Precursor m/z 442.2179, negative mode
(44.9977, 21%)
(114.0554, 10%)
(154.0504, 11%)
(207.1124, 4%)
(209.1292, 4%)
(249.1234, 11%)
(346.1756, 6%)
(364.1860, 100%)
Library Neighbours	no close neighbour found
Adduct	[M+HCOO]-
Formula	C19H31N3O6
Class	Amino acids, peptides, and analogues
Smiles	CCCNC(=O)C1OC1C(=O)NC(C(=O)N1CCCC1C(=O)OC)C(C)CC
Instrument	Orbitrap ID-X
Collision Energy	NCE 15
